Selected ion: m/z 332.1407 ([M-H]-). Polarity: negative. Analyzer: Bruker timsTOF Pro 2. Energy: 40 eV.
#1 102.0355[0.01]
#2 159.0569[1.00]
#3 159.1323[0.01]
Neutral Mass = 333.1477
Candidate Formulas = C20H19N3O2 (+0.7 ppm), C9H22ClF2N7O2 (-3.5 ppm), C15H25FNO4P (-7.6 ppm), C16H15N9 (+8.8 ppm); 47 CHNOPSFCl formulas within 10 ppm
Formula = C20H19N3O2
Precursor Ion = C20H18N3O2-
Smiles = O=C(Cc1n[nH]c(=O)c2ccccc12)Nc1cccc2c1CCCC2
